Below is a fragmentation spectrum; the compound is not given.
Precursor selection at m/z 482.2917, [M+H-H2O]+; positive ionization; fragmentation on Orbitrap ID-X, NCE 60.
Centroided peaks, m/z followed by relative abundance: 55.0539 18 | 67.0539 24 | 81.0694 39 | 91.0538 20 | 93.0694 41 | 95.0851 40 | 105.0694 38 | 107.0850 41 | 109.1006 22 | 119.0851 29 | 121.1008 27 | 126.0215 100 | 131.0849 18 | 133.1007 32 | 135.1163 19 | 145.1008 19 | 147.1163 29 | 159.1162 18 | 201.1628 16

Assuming [M+H-H2O]+, what neutral mass results? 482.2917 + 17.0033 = 499.2950 Da.
Even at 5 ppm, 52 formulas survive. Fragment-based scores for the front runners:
C22H38F5N5O2 +0.8 ppm, 100%
C27H38FN5O3 -1.8 ppm, 100%
C26H45NO6S -3.5 ppm, 100%
On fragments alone C26H45NO6S and C22H38F5N5O2 are a draw. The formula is C26H45NO6S (-3.5 ppm, RDBE 5).
Here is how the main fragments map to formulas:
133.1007 C10H13+, loss of C16H31NO5S
126.0215 C2H8NO3S+, loss of C24H36O2
107.0850 C8H11+, loss of C18H33NO5S
105.0694 C8H9+, loss of C18H35NO5S
95.0851 C7H11+, loss of C19H33NO5S
93.0694 C7H9+, loss of C19H35NO5S
81.0694 C6H9+, loss of C20H35NO5S
Cleaved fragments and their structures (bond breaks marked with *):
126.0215 *NCCS(=O)(=O)O
All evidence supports C26H45NO6S with the connectivity CC(CCC(=O)NCCS(=O)(=O)O)C1CCC2C3C(O)CC4CC(O)CCC4(C)C3CCC12C.
Biosynthetic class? Terpenoids / Steroids / Cholane steroids
